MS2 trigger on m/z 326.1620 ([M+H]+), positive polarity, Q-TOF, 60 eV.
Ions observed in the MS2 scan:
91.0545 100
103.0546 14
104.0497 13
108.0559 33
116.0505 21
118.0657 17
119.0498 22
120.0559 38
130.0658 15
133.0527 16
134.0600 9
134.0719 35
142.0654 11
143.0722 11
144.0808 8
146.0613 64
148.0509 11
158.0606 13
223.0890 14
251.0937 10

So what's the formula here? C17H19N5O2. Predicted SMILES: CNC(=O)c1cc(C)ccc1NCc1cc(-c2cnn(C)c2)no1.
